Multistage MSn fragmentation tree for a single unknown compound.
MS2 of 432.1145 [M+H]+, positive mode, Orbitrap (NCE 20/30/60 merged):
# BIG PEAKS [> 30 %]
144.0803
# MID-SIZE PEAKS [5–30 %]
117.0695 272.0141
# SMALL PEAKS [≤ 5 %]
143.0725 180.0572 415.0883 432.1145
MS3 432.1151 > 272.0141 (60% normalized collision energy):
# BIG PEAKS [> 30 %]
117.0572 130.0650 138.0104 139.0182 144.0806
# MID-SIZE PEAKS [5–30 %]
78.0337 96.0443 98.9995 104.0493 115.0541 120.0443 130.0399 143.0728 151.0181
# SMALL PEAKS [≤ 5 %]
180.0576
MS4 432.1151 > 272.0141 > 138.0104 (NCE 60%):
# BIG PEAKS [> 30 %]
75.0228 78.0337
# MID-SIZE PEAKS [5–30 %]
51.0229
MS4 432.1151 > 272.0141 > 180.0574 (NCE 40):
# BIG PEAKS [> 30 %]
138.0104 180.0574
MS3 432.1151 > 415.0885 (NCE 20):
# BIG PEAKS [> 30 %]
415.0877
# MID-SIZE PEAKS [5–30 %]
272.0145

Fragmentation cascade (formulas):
C21H23ClN3O3S+ -(C10H12N2)-> C11H11ClNO3S+ -(C4H6O3S)-> C7H5ClN+
C21H23ClN3O3S+ -(C10H12N2)-> C11H11ClNO3S+ -(CO3S)-> C10H11ClN+
C21H23ClN3O3S+ -(H3N)-> C21H20ClN2O3S+
{"formula": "C21H22ClN3O3S", "smiles": "O=C(NCCc1c[nH]c2ccccc12)c1ccc(Cl)c(N2CCCCS2(=O)=O)c1"}
